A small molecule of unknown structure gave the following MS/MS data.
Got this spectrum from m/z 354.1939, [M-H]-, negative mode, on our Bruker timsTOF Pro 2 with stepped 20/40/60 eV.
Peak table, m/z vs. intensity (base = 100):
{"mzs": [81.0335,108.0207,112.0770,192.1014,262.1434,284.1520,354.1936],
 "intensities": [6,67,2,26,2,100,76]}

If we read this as [M-H]-, the neutral should be 354.1939 + 1.0073 = 355.2012 Da.
Mass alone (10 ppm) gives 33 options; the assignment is C19H25N5O2, error +1.0 ppm, RDBE 10.
Given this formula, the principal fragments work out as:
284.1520 C15H18N5O-, loss of C4H6O
108.0207 C4H2N3O-, loss of C15H22N2O
81.0335 C5H5O-, loss of C14H19N5O
The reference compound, CCCC(=O)N1CCCC(C(=O)Nc2cnn(Cc3ccccn3)c2)C1, has the formula C19H25N5O2.
